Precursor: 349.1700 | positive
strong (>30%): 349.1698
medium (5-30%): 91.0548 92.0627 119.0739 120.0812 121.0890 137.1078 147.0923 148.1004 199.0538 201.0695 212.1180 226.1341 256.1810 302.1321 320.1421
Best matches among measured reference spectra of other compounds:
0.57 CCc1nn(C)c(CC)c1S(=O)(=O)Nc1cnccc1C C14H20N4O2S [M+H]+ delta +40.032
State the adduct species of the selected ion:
[M+H]+
Formula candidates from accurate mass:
C11H23F3N4O5 (+1.9 ppm), C17H24N4O2S (+2.1 ppm), C24H25Cl (-5.0 ppm), C16H28O6S (+5.9 ppm); 57 CHNOPSFCl formulas within 10 ppm
Formula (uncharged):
C17H24N4O2S
From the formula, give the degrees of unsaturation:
8
Write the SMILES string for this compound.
CCc1nn(C)c(CC)c1S(=O)(=O)Nc1ccc2c(c1)CN(C)C2
Which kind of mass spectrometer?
Bruker timsTOF Pro 2
CE:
20/40/60 eV combined
Collision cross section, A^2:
192.7
